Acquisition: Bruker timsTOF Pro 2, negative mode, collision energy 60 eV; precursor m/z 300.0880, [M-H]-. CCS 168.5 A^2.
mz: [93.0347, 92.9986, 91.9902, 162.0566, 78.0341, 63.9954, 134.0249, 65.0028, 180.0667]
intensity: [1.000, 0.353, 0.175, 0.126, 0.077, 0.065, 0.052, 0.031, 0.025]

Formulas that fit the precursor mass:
C12H11F4N5 (+0.7 ppm), C16H15NO5 (+0.8 ppm), C9H15N7O3S (-1.4 ppm), C10H16N5O4P (+4.3 ppm), C20H15NS (+9.2 ppm); 40 CHNOPSFCl formulas within 10 ppm
What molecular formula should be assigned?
C16H15NO5
Ion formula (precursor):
C16H14NO5-
From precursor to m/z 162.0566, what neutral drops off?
C7H6O3
Connectivity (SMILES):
O=C(O)C1CCCN1C(=O)c1ccc(Oc2ccccc2)o1
